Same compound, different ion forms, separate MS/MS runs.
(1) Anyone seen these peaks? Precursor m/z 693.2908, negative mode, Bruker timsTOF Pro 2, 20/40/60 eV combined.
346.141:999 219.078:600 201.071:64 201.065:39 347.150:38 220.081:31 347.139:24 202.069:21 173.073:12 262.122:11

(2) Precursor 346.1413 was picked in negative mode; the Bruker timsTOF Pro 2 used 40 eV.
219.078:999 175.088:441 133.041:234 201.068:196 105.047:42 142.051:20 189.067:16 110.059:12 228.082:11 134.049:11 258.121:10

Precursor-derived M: 347.1490 from 693.2908 as [2M-H]-, 347.1486 from 346.1413 as [M-H]-.
FORMULA: C17H21N3O5
FRAGMENTS: from the [M-H]- precursor, 219.078 C11H11N2O3-; 201.068 C11H9N2O2-; 175.088 C10H11N2O-; 133.041 C7H5N2O-; 105.047 C6H5N2-
NAME: 2-(4-{5-oxo-1-[(pyridin-2-yl)methyl]pyrrolidine-3-carbonyl}morpholin-2-yl)acetic acid
SMILES: O=C(O)CC1CN(C(=O)C2CC(=O)N(Cc3ccccn3)C2)CCO1
